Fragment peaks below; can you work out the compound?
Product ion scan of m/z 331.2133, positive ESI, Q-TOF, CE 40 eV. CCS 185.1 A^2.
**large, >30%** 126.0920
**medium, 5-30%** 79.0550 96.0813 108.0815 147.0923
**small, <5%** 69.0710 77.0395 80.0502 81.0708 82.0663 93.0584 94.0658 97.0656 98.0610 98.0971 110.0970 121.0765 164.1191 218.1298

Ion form [M+H]+; neutral M computed as 331.2133 - 1.0073 = 330.2060.
Neutral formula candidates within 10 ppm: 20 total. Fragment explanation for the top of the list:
C18H26N4O2 +1.4 ppm, 98%
C15H27FN4O3 -2.1 ppm, 92%
C16H31N2O3P -3.7 ppm, 90%
C11H23FN10O +6.0 ppm, 98%
C15H30N4O2S -8.9 ppm, 92%
Equal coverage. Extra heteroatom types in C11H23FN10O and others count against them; C18H26N4O2 stands (+1.4 ppm, RDBE 8).
Fragment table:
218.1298 C12H16N3O+, loss of C6H11NO
164.1191 C9H14N3+, loss of C9H13NO2
147.0923 C9H11N2+, loss of C9H16N2O2
126.0920 C7H12NO+, loss of C11H15N3O
121.0765 C7H9N2+, loss of C11H18N2O2
108.0815 C7H10N+, loss of C11H17N3O2
96.0813 C6H10N+, loss of C12H17N3O2
81.0708 C6H9+, loss of C12H18N4O2
79.0550 C6H7+, loss of C12H20N4O2
Structural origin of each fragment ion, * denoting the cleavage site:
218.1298 *CCC(=O)N1CCN(c2ccccn2)CC1
164.1191 *N1CCN(c2ccccn2)CC1
147.0923 *CCN(CC*)c1ccccn1
126.0920 *CN1CC(O)C2(CC2)C1
Candidate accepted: C1CC12CN(CCC(=O)N1CCN(c3ccccn3)CC1)CC2O, C18H26N4O2.
